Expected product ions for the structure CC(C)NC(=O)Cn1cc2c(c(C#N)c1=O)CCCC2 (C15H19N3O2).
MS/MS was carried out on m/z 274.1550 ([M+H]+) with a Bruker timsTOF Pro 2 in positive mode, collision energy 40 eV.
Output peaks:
#Mass	INTENSITY
103.055	3
130.066	14
131.061	3
142.053	3
157.077	100
158.060	2
159.092	48
175.087	8
187.087	58
215.085	5
